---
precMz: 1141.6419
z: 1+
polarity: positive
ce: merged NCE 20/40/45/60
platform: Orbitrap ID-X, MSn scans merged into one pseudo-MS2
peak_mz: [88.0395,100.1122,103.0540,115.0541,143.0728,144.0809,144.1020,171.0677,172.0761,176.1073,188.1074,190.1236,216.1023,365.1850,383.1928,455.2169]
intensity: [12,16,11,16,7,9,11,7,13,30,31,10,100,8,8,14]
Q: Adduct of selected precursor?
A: [M+Na]+
Q: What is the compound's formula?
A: C60H90N6O14
Q: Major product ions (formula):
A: 176.1073 C11H14NO+; 144.0809 C10H10N+; 143.0728 C10H9N+
Q: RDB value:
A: 19
Q: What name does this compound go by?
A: Emodepside
Q: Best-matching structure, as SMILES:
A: C1(=O)OC(Cc2ccc(N3CCOCC3)cc2)C(=O)N(C)C(CC(C)C)C(=O)OC(C)C(=O)N(C)C(CC(C)C)C(=O)OC(Cc2ccc(N3CCOCC3)cc2)C(=O)N(C)C(CC(C)C)C(=O)OC(C)C(=O)N(C)C1CC(C)C
